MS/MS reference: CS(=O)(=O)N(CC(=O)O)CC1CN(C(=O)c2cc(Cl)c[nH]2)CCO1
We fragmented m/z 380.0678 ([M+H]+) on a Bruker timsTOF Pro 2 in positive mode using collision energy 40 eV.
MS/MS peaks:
74.0611 (Intensität 3) [C3H8NO+] / 88.0766 (Intensität 10) [C4H10NO+] / 98.0604 (Intensität 10) [C5H8NO+] / 99.9964 (Intensität 3) / 100.0763 (Intensität 25) [C5H10NO+] / 112.0768 (Intensität 4) [C6H10NO+] / 122.0276 (Intensität 35) [C3H8NO2S+] / 127.9897 (Intensität 13) [C5H3ClNO+] / 166.0160 (Intensität 14) / 207.0798 (Intensität 41) [C7H15N2O3S+] / 225.0938 (Intensität 4) / 253.0858 (Intensität 100) [C8H17N2O5S+]
